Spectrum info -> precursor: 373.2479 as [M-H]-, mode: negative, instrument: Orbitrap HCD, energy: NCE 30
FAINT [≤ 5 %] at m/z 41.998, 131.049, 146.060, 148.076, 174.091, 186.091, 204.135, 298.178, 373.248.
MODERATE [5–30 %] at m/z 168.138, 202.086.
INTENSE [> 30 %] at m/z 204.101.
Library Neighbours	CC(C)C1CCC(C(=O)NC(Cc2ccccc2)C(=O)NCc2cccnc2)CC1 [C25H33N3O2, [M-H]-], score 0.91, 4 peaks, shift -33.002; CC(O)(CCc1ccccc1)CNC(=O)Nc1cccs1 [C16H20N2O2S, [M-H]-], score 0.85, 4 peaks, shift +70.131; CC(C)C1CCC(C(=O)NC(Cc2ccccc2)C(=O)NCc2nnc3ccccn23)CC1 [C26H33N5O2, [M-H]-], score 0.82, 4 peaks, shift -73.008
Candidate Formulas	C15H31FN8O2 (-0.6 ppm), C16H35N6O2P (-2.0 ppm), C18H30N8O (+2.5 ppm), C12H32F2N8O3 (-3.7 ppm), C22H34N2O3 (-4.7 ppm); 12 CHNOPSFCl formulas within 5 ppm
Formula	C22H34N2O3
Smiles	CC(CO)NC(=O)C(Cc1ccccc1)NC(=O)C1CCC(C(C)C)CC1
